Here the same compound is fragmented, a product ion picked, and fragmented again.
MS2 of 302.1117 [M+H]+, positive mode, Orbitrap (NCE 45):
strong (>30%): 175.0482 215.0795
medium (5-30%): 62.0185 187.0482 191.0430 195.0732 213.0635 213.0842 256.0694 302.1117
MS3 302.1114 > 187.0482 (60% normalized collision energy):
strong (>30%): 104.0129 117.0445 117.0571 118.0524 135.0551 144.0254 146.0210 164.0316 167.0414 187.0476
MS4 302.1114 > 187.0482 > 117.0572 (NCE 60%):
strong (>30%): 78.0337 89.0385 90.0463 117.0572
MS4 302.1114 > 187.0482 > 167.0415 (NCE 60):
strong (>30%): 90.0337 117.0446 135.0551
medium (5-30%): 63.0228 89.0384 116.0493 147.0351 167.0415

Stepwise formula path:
C13H15F3N3O2+ -(C5H9NO2)-> C8H6F3N2+ -(FH)-> C8H5F2N2+
{"formula": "C13H14F3N3O2", "smiles": "O=C1OCCN1C1CCN(c2cccc(C(F)(F)F)n2)C1"}
